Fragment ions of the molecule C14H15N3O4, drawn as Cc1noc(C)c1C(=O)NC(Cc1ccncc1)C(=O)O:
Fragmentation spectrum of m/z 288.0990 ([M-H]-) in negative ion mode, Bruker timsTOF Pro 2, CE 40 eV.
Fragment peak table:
mass, rel_int
78.0341, 147
92.0504, 999
96.0447, 52
104.0500, 339
117.0472, 24
119.0619, 296
139.0524, 24
148.0391, 73
